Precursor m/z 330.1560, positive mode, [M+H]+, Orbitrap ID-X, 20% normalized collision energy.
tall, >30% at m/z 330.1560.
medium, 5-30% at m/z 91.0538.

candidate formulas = C16H19N5O3 (-0.2 ppm), C9H25ClN7O2P (-2.6 ppm), C10H25Cl2N7O (-3.2 ppm); 19 CHNOPSFCl formulas within 5 ppm
formula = C16H19N5O3
fragments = 91.0538 C7H7+
smiles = COc1nc(OC)nc(N2CCN(Cc3ccccc3)C(=O)C2)n1
